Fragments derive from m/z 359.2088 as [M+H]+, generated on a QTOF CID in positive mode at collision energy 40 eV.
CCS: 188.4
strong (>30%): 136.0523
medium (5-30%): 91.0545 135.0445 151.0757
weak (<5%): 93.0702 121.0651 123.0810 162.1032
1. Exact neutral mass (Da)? 358.2005
2. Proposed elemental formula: C19H26N4O3
3. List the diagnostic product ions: 91.0545 = benzyl/tropylium
4. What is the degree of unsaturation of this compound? 9
5. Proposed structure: COc1cccc(CN2CC(C(N)=O)C(c3cnn(C)c3C)C2)c1OC
